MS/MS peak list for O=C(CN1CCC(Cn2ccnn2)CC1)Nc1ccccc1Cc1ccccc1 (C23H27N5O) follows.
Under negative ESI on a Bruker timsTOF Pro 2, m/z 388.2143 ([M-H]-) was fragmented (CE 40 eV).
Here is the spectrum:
strong (>30%): 182.0973 [C13H12N-]
medium (5-30%): 222.0930 [C15H12NO-] 239.1188 [C15H15N2O-] 319.1811 [C21H23N2O-] 388.2145 [C23H26N5O-]
weak (<5%): 68.0254 [C2H2N3-] 180.0814 [C13H10N-] 204.0818 [C15H10N-] 251.1202 [C16H15N2O-] 291.1499 [C19H19N2O-]
